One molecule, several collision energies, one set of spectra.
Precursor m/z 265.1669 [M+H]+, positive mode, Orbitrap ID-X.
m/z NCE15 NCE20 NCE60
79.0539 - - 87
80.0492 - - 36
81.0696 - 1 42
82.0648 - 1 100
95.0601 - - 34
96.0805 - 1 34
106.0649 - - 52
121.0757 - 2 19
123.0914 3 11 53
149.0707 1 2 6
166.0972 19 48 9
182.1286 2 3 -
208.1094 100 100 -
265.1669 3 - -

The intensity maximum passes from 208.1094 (C10H14N3O2+) at low energy to 82.0648 (C5H8N+) at high energy.
Base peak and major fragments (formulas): 208.1094 C10H14N3O2+, 166.0972 C8H12N3O+, 123.0914 C7H11N2+, 121.0757 C7H9N2+, 106.0649 C7H8N+, 96.0805 C6H10N+, 95.0601 C5H7N2+, 82.0648 C5H8N+. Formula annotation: C13H20N4O2. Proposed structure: Cc1nc(CC2CCN(C(=O)NC3CC3)CC2)no1.
